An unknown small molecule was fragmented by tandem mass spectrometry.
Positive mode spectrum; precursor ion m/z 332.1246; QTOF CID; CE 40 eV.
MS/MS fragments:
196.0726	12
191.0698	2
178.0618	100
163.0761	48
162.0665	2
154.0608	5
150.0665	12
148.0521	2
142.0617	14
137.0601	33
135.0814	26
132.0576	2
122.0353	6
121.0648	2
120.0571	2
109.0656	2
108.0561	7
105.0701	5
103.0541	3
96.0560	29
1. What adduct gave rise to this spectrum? [M+H]+
2. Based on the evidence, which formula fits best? C16H17N3O5
3. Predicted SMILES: COc1ccc2c(c1)OCC(C(=O)Nc1ccn(CC(=O)O)n1)C2
